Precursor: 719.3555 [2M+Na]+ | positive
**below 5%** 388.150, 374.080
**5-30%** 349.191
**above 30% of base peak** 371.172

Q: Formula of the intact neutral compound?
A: C22H24N2O2
Q: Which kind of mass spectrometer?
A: Bruker timsTOF Pro 2
Q: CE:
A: 20 eV
Q: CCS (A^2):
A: 266.8
